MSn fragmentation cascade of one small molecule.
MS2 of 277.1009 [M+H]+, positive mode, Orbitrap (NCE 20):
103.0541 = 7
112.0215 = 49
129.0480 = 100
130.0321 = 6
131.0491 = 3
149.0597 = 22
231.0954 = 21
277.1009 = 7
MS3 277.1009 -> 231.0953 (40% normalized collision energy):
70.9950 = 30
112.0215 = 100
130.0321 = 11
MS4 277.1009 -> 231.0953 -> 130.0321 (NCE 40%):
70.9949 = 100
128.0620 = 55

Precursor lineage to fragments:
C14H17N2O2S+ -(CH2O2)-> C13H15N2S+
Formula: C14H16N2O2S
Name: 2-{[(2-methyl-1,3-thiazol-4-yl)methyl]amino}-2-phenylpropanoic acid
Smiles: Cc1nc(CNC(C)(C(=O)O)c2ccccc2)cs1
